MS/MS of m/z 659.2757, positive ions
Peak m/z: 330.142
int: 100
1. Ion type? [2M+H]+
2. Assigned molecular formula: C15H18F3N3O2
3. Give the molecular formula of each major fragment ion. 330.142 C15H19F3N3O2+
4. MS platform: Bruker timsTOF Pro 2
5. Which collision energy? 20 eV
6. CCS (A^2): 237.3
